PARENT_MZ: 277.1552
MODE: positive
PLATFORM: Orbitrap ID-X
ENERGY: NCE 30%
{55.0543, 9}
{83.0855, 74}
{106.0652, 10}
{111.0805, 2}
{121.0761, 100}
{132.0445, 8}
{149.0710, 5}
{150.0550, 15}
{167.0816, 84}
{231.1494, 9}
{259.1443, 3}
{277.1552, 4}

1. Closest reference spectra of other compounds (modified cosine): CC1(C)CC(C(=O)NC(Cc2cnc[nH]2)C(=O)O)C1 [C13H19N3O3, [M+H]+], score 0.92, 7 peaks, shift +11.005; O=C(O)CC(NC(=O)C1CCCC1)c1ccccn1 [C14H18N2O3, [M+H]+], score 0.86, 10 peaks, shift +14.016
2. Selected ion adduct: [M+H]+
3. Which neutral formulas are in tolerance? C8H20N8OS (-0.6 ppm), C15H20N2O3 (+1.9 ppm), C12H21FN2O4 (-2.2 ppm), C14H25ClO3 (-4.7 ppm); 6 CHNOPSFCl formulas within 5 ppm
4. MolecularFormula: C15H20N2O3
5. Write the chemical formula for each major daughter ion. 231.1494 C14H19N2O+; 167.0816 C8H11N2O2+; 150.0550 C8H8NO2+; 132.0445 C8H6NO+; 121.0761 C7H9N2+; 106.0652 C7H8N+; 83.0855 C6H11+; 55.0543 C4H7+
6. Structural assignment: N(C(=O)C1CCCCC1)C(Cc1ccccn1)C(=O)O
